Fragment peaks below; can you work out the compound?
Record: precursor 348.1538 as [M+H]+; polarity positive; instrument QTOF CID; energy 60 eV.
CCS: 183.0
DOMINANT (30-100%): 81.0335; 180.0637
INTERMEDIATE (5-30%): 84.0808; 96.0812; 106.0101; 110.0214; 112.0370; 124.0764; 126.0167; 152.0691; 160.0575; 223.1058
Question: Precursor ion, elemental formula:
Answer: C15H21F3N3O3+
Question: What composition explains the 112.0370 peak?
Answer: C3H5F3N+
Question: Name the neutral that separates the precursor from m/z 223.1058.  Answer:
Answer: C6H7NO2
Question: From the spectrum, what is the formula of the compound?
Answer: C15H20F3N3O3
Question: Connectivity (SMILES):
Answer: O=C(CN1CCCC(C(=O)NCC(F)(F)F)C1)NCc1ccco1
